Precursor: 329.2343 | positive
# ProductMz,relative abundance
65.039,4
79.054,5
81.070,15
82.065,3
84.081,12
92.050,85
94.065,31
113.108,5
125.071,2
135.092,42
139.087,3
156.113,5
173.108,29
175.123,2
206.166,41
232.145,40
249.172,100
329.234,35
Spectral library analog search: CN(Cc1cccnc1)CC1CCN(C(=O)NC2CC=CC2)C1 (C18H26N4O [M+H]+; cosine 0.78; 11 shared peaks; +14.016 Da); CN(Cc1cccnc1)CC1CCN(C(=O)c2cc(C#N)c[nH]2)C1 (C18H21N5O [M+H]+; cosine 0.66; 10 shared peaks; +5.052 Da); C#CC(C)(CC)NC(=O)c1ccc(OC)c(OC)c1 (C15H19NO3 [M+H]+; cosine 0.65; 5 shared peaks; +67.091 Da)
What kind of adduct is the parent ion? [M+H]+
Candidate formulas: C19H28N4O (+2.2 ppm), C19H36S2 (+3.6 ppm), C12H25FN10 (+6.9 ppm); 13 CHNOPSFCl formulas within 10 ppm
Molecular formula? C19H28N4O
Fragment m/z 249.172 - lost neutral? C6H8
Calculate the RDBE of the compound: 8
functional_groups: tertiary amine; urea; pyridine; pyrrolidine
Output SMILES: CN(Cc1cccnc1)CC1CCN(C(=O)NC2C=CCCC2)C1
Instrument: Bruker timsTOF Pro 2
Energy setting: 20/40/60 eV combined
Collision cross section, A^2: 180.4
